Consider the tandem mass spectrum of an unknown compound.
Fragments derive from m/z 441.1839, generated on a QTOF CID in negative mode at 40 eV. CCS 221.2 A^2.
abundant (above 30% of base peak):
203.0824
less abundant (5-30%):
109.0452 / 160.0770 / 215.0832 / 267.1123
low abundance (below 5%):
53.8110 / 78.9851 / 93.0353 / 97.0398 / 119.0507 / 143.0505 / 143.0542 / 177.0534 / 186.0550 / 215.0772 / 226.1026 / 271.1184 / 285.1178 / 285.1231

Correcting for [M+HCOO]-, the parent compound comes out at 441.1839 - 44.9982 = 396.1857 Da.
formula_candidates=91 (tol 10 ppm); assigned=C23H25FN2O3; error=+2.0 ppm; rdbe=12
Candidate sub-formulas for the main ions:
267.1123 C16H15N2O2-, loss of C8H11FO3
215.0772 C13H10FNO-, loss of C11H16NO4
203.0824 C11H11N2O2-, loss of C13H15FO3
160.0770 C10H10NO-, loss of C14H16FNO4
143.0505 C10H7O-, loss of C14H19FN2O4
109.0452 C7H6F-, loss of C17H20N2O5
97.0398 C4H5N2O-, loss of C20H21FO4
Substructure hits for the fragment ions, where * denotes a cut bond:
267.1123 *C1(*)CCN(C(=O)NC(C)c2cc3ccccc3o2)CC1
203.0824 *N(*)C(=O)NC(C)c1cc2ccccc2o1
160.0770 *NC(C)c1cc2ccccc2o1
143.0505 *C(C)c1cc2ccccc2o1
The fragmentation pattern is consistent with c1cccc2oc(C(C)NC(=O)N3CCC(O)(Cc4ccc(F)cc4)CC3)cc12, formula C23H25FN2O3.
Isomers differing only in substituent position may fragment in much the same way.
